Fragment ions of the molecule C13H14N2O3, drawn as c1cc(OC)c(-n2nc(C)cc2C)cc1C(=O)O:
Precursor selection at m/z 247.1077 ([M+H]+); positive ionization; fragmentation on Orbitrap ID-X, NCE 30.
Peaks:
STRONG (over 30%): 247.1076 / 229.0972
MEDIUM (5 to 30%): 201.1022 / 219.1128 / 84.0805
WEAK (up to 5%): 42.0337 / 173.1071 / 219.0764
